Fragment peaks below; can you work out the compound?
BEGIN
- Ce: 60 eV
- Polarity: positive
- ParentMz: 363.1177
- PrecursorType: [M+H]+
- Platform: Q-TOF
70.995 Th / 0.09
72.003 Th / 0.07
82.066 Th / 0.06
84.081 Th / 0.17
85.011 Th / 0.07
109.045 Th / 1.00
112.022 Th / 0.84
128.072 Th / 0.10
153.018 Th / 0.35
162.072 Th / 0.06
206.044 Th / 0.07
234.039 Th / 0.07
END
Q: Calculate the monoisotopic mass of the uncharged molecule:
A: 362.1100
Q: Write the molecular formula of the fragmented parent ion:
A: C18H20FN2O3S+
Q: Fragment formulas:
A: 128.072 C6H10NO2+, 109.045 C7H6F+, 84.081 C5H10N+
Q: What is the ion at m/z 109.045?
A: C7H6F+
Q: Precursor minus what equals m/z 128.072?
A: C12H10FNOS
Q: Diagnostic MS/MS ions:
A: 109.045 = fluorobenzyl, 84.081 = tetrahydropyridinium (piperidine type)
Q: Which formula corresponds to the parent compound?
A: C18H19FN2O3S
Q: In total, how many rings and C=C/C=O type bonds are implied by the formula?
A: 10
Q: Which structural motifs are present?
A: carboxylic acid, amide, benzene ring, piperidine, thiazole, aryl fluoride
Q: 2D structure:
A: Cc1nc(Cc2ccc(F)cc2)sc1C(=O)N1CCCC(C(=O)O)C1
